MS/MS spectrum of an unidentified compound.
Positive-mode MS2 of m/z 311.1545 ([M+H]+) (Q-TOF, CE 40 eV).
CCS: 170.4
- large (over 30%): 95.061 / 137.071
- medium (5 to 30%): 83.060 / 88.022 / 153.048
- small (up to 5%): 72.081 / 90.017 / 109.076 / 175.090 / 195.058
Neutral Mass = 310.1463
Formula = C14H22N4O2S
Rdbe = 6
Smiles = CCN(C)C(=O)C1CSCN1C(=O)CCc1cnn(C)c1
